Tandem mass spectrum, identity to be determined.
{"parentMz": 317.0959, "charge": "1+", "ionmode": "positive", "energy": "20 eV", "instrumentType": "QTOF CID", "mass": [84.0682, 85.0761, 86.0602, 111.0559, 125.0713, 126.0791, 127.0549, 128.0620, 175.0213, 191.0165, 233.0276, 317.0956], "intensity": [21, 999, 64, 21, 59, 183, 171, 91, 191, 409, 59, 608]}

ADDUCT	[M+H]+
FORMULA	C16H16N2O3S
SMILES	CCCc1noc(CS(=O)(=O)c2ccc3ccccc3c2)n1
